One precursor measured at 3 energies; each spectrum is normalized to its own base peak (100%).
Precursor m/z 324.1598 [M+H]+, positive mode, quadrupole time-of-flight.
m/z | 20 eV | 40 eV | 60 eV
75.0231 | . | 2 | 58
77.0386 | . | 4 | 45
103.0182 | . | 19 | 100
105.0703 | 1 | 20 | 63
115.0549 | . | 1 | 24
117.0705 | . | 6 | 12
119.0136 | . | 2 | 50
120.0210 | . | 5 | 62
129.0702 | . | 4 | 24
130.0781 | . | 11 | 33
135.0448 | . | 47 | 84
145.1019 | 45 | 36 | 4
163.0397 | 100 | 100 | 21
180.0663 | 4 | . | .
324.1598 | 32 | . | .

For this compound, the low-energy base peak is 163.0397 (C9H7O3+) and the high-energy base peak is 103.0182 (C7H3O+).
{"fragments": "163.0397 C9H7O3+; 145.1019 C11H13+; 135.0448 C8H7O2+; 130.0781 C10H10+; 129.0702 C10H9+; 120.0210 C7H4O2+; 119.0136 C7H3O2+; 117.0705 C9H9+", "formula": "C20H21NO3", "smiles": "COC(=O)c1ccc(C(=O)NC(c2ccc(C)cc2)C2CC2)cc1"}
